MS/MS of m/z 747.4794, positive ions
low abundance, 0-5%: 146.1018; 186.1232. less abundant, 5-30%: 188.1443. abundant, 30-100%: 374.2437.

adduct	[2M+H]+
formula	C21H31N3O3
smiles	COCCN1CC(C(=O)NC2CCN(CCc3ccccc3)CC2)CC1=O
instrument	Bruker timsTOF Pro 2
collision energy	stepped 20/40/60 eV
ccs	283.9
